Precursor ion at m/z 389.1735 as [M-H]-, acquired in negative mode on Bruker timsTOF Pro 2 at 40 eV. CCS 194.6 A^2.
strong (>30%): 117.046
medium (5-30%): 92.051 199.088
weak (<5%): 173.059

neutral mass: 390.1804
formula: C21H22N6O2
fragments: 199.088 C12H11N2O-; 173.059 C7H5N6-
smiles: Cc1ccc(CN2C(=O)CCC2C(=O)NCc2nnnn2-c2ccccc2)cc1
